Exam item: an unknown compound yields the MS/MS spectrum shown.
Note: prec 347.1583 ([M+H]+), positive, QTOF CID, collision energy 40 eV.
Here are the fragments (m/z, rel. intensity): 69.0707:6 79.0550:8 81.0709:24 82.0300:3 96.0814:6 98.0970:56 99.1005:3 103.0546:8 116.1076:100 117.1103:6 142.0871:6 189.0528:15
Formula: C16H21F3N2O3
Groups: alcohol; urea; benzene ring; pyrrolidine; trifluoromethyl
Smiles: CC1CN(C(=O)NCCc2ccc(OC(F)(F)F)cc2)CC1CO
